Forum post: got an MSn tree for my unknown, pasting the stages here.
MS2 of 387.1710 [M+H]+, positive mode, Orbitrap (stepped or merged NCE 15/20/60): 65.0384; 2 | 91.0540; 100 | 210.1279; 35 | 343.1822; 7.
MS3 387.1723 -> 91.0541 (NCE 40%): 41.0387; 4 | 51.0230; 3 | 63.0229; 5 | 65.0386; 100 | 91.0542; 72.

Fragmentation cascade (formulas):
C21H24FN2O4+ -(C14H17FN2O4)-> C7H7+
Q: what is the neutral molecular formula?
C21H23FN2O4
Structural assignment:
C(=O)(NC(C)C(=O)CF)C(Cc1ccccc1)NC(=O)OCc1ccccc1
